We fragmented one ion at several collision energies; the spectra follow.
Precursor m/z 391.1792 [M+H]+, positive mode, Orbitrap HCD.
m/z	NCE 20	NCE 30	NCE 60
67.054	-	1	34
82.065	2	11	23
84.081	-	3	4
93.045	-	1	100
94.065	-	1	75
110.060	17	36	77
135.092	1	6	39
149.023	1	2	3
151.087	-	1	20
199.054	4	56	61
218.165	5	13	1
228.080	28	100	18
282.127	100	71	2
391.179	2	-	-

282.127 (C13H20N3O2S+) dominates at low energy and 93.045 (C5H5N2+) at high energy.
{"fragments": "282.127 C13H20N3O2S+; 228.080 C9H14N3O2S+; 199.054 C8H11N2O2S+; 135.092 C8H11N2+; 110.060 C6H8NO+; 94.065 C6H8N+; 93.045 C5H5N2+; 82.065 C5H8N+", "formula": "C19H26N4O3S", "smiles": "Cc1cccnc1OC1CCN(S(=O)(=O)c2c3c(nn2C)CCCC3)CC1"}
